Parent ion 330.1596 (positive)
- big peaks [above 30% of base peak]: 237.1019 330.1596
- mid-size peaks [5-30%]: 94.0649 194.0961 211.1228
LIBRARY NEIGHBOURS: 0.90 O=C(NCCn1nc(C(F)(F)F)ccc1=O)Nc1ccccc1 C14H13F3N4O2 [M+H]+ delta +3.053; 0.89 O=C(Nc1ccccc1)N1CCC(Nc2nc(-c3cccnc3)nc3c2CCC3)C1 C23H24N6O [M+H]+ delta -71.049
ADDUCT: [M+H]+
NEUTRAL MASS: 329.1528
FORMULA: C21H19N3O
FRAGMENTS: 237.1019 C15H13N2O+; 194.0961 C14H12N+; 94.0649 C6H8N+
SMILES: O=C(NN=C(C)c1ccc(-c2ccccc2)cc1)Nc1ccccc1
INSTRUMENT: Orbitrap ID-X
COLLISION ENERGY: NCE 20%
